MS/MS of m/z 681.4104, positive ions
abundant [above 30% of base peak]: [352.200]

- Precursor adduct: [2M+Na]+
- what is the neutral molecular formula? C19H27N3O2
- Which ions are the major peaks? 352.200 C19H27N3NaO2+
- Sum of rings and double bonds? 8
- Instrument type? Bruker timsTOF Pro 2
- Energy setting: 60 eV
- CCS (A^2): 257.8
